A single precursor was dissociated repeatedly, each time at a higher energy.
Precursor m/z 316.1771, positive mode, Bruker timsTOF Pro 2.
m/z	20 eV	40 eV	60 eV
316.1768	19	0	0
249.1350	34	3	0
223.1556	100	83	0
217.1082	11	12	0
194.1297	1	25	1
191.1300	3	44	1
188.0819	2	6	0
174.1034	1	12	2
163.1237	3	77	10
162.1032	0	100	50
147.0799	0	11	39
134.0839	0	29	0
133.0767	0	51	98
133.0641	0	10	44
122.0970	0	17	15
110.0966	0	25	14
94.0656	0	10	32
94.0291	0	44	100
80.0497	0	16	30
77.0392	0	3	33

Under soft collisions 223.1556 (C11H19N4O+) leads; under hard collisions 94.0291 (C5H4NO+) leads.
Question: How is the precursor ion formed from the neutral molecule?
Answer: [M+H]+
Question: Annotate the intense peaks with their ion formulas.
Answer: 249.1350 C12H17N4O2+, 223.1556 C11H19N4O+, 217.1082 C11H13N4O+, 194.1297 C10H16N3O+, 191.1300 C10H15N4+, 174.1034 C10H12N3+, 163.1237 C10H15N2+, 162.1032 C9H12N3+
Question: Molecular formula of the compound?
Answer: C16H21N5O2
Question: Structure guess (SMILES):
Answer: COCc1n[nH]c(C2CN(C(=O)c3ccc[nH]3)CC2C2CC2)n1
